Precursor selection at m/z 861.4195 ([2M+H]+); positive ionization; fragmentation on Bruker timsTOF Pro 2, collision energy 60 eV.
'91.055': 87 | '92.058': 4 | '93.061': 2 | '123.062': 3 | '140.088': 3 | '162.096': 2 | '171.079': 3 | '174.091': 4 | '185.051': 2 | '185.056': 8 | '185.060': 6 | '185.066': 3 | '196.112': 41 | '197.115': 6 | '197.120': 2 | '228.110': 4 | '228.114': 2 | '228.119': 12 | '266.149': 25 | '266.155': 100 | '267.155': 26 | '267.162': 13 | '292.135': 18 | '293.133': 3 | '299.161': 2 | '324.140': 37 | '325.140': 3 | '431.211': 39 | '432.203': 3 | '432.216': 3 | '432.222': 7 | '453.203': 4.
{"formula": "C27H27FN2O2", "fragments": "324.140 C20H19FNO2+, 196.112 C14H14N+, 174.091 C11H12NO+", "rdbe": "15", "smiles": "O=C(NCCc1ccc(F)cc1)C1CCC(=O)N(Cc2ccccc2)C1c1ccccc1"}
